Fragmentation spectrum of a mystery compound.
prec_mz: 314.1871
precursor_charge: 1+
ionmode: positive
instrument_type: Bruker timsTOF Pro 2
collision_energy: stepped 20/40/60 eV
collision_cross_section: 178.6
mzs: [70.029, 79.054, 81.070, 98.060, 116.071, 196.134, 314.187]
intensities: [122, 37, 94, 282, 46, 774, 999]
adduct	[M+H]+
formula	C18H23N3O2
smiles	O=C(CCn1cnc2ccccc21)N1CCOC2CCCCC21
name	3-(1H-1,3-benzodiazol-1-yl)-1-(octahydro-2H-1,4-benzoxazin-4-yl)propan-1-one
